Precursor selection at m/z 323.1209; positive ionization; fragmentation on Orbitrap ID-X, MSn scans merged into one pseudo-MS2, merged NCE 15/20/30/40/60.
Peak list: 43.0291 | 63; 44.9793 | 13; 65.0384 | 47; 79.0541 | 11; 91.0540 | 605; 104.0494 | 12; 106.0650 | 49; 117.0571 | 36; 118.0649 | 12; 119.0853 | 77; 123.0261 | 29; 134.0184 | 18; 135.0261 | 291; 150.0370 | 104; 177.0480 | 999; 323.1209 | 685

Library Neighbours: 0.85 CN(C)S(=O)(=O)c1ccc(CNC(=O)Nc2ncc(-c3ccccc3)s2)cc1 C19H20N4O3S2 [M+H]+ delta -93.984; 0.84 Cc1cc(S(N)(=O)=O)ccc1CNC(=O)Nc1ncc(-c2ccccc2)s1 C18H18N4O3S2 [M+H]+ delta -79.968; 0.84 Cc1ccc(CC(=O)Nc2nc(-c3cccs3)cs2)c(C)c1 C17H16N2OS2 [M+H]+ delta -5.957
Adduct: [M+H]+
Neutral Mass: 322.1140
Candidate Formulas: C19H18N2OS (-1.1 ppm), C13H17F3N2O4 (-1.3 ppm), C13H21Cl2FN4 (+2.8 ppm), C8H20F2N4O5S (+4.3 ppm), C12H20F5O2P (+4.7 ppm); 29 CHNOPSFCl formulas within 5 ppm
Formula: C19H18N2OS
Smiles: CCC(C(=O)Nc1nc(-c2ccccc2)cs1)c1ccccc1
